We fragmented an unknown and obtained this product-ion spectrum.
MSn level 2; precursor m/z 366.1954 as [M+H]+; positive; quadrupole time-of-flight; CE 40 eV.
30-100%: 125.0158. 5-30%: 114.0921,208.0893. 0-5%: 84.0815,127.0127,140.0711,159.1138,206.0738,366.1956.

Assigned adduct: [M+H]+. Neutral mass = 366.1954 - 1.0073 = 365.1881 Da.
With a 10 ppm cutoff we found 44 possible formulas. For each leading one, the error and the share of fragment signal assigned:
C17H27N5O2S -1.2 ppm, 100%
C14H25F2N5O4 +1.8 ppm, 100%
C19H28ClN3O2 +3.1 ppm, 100%
C18H28N3O3P +3.5 ppm, 100%
C17H24FN5O3 +4.9 ppm, 100%
Tied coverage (C19H28ClN3O2 / C17H27N5O2S). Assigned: C19H28ClN3O2 | +3.1 ppm | RDBE 7
Sub-formulas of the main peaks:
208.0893 C12H15ClN+, loss of C7H14N2O2
125.0158 C7H6Cl+, loss of C12H23N3O2; chlorobenzyl
114.0921 C6H12NO+, loss of C13H17ClN2O
Possible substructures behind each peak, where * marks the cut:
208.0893 *C1CCN(Cc2ccc(Cl)cc2)CC1
125.0158 *Cc1ccc(Cl)cc1
114.0921 *C1CN(CC)CCO1
Match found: C19H28ClN3O2 / CCN1CCOC(C(=O)NC2CCN(Cc3ccc(Cl)cc3)CC2)C1
